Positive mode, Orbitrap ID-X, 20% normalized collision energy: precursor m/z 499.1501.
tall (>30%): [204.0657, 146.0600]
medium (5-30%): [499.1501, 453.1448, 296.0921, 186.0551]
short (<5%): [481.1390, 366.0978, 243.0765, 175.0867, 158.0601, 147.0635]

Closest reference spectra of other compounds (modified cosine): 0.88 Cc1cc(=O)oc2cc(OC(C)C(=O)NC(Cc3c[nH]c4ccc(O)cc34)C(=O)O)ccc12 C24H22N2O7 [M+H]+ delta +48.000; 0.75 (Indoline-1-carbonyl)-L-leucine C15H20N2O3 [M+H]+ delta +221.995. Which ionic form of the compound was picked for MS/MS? [M+H]+. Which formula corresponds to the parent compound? C28H22N2O7. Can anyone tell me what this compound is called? EiM07-29406. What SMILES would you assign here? O=C(COc1ccc2c(-c3ccccc3)cc(=O)oc2c1)NC(Cc1c[nH]c2ccc(O)cc12)C(=O)O.
